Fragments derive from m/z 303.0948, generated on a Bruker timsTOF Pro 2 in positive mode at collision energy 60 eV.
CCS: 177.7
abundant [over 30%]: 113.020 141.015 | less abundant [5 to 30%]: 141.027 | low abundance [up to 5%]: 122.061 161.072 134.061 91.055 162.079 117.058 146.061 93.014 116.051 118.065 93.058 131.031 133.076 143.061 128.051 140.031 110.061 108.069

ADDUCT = [M+H]+
FRAGMENTS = 141.015 C7H3F2O+; 113.020 C6H3F2+
FORMULA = C16H12F2N2O2
RDBE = 11
GROUPS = amide, lactam, benzene ring, aryl fluoride
NAME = 3,4-difluoro-N-(2-oxo-1,2,3,4-tetrahydroquinolin-7-yl)benzamide
SMILES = O=C(Nc1ccc2c(c1)NC(=O)CC2)c1ccc(F)c(F)c1
